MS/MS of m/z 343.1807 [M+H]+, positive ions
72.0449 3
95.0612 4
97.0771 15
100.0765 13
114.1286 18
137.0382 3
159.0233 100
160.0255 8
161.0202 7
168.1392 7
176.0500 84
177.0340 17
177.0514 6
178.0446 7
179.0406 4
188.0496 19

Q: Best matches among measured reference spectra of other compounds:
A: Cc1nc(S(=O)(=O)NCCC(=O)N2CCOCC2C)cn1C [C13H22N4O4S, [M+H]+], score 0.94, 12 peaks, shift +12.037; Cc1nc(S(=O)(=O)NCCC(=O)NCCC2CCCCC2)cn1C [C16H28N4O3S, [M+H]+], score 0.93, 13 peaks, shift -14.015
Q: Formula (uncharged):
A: C15H26N4O3S
Q: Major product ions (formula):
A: 168.1392 C10H18NO+; 114.1286 C7H16N+; 100.0765 C5H10NO+; 97.0771 C5H9N2+; 95.0612 C5H7N2+
Q: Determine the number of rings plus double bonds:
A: 5
Q: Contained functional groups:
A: amide, sulfonamide, imidazole
Q: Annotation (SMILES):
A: CCN(C(=O)CCNS(=O)(=O)c1cn(C)c(C)n1)C1CCCC1
Q: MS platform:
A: Bruker timsTOF Pro 2
Q: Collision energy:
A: 40 eV
Q: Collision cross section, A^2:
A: 181.5
